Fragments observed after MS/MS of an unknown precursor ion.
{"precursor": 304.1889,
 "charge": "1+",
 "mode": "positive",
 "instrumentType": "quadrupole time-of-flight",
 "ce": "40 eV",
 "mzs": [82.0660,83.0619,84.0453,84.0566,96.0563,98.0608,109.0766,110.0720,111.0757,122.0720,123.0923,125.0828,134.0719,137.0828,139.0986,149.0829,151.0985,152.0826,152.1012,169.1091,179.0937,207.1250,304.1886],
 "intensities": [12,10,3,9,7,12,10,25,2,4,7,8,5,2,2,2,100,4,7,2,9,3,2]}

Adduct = [M+H]+
Formula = C14H21N7O
Smiles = Cc1cnn(CCNC(=O)C2Cn3c(C)nnc3CN2C)c1
